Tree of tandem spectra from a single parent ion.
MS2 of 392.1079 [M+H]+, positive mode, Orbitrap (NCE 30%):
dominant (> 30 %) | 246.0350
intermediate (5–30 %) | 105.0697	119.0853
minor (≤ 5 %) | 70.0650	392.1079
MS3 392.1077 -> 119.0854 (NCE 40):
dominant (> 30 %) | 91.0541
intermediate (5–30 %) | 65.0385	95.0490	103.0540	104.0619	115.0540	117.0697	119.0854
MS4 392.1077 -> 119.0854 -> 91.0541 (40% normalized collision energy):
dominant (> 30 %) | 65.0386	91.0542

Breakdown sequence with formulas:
C20H23ClNO3S+ -(C11H12ClNO3S)-> C9H11+ -(C2H4)-> C7H7+
formula	C20H22ClNO3S
smiles	Cc1ccccc1CCC(=O)N1CCC(S(=O)(=O)c2ccc(Cl)cc2)C1
